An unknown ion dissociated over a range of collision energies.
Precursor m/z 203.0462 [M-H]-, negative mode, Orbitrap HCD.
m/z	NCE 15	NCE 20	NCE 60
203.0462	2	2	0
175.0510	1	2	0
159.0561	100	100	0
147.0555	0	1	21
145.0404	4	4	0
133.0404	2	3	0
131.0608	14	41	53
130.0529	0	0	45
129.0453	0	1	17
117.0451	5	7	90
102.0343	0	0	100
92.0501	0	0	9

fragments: 159.0561 C9H7N2O-, 147.0555 C8H7N2O-, 131.0608 C8H7N2-, 130.0529 C8H6N2-, 129.0453 C8H5N2-, 117.0451 C7H5N2-
formula: C10H8N2O3
smiles: O=C(O)Cn1c(=O)cnc2ccccc21
